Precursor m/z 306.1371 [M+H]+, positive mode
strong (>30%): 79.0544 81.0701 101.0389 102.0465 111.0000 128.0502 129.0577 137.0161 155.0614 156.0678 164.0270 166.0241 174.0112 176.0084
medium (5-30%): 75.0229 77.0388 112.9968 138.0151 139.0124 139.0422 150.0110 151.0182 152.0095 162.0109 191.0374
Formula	C16H20ClN3O
Fragments	174.0112 C10H5ClN+, 156.0678 C10H8N2+, 128.0502 C9H6N+, 111.0000 C6H4Cl+, 81.0701 C6H9+
Groups	alcohol; secondary amine; benzene ring; pyrazole; aryl chloride
Name	{1-[({[3-(4-chlorophenyl)-1H-pyrazol-4-yl]methyl}amino)methyl]cyclobutyl}methanol
Smiles	OCC1(CNCc2c[nH]nc2-c2ccc(Cl)cc2)CCC1
Instrument	Bruker timsTOF Pro 2
Collision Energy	60 eV
Ccs	169.9
